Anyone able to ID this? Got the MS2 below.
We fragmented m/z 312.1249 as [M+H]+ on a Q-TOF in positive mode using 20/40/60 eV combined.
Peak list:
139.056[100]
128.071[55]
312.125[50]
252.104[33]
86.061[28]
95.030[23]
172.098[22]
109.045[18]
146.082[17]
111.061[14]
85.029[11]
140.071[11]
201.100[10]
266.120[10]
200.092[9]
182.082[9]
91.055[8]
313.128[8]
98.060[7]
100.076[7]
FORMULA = C15H18FNO5
SMILES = CC(Oc1cccc(F)c1)C(=O)N1CCOC(CC(=O)O)C1
